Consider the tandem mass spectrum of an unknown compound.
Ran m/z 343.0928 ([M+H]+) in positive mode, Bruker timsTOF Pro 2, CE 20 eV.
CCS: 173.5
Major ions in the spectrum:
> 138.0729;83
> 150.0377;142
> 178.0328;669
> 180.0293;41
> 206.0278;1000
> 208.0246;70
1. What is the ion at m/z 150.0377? C8H8NS+
2. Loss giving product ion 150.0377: C7H9F2NO3
3. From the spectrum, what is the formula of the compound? C15H16F2N2O3S
4. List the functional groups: amide, lactam, thioether, benzene ring
5. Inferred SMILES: O=C(CN1C(=O)CSc2ccccc21)N1CC(OCC(F)F)C1
